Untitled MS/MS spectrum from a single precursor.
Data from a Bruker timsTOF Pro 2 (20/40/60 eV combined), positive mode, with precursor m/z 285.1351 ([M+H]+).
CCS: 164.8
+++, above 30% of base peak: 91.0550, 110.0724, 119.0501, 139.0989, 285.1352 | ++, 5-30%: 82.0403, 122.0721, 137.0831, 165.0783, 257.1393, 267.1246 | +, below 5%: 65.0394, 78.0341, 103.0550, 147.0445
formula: C15H16N4O2
groups: amide; benzene ring; pyrrolidine
smiles: c1nnc(C2CCN(C(=O)C3Cc4ccccc4O3)C2)[nH]1
name: 3-[1-(2,3-dihydro-1-benzofuran-2-carbonyl)pyrrolidin-3-yl]-4H-1,2,4-triazole
